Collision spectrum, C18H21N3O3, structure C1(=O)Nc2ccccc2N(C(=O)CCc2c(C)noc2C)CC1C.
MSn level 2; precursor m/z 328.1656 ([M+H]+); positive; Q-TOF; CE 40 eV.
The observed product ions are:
dominant (30-100%): [110.061	121.077	159.092]
intermediate (5-30%): [68.050	69.034	94.066	152.071	177.103]
minor (0-5%): [119.061	149.108]
